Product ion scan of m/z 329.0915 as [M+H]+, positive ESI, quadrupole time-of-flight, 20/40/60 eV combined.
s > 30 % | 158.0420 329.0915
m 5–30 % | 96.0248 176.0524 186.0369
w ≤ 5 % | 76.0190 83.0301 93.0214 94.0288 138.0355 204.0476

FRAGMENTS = 186.0369 C8H6F2NO2+, 93.0214 C5H3NO+
FORMULA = C15H12F4N2O2
RDBE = 9
SMILES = FC(F)COc1ccnc(C(=O)N(C)c2ccc(F)c(F)c2)c1
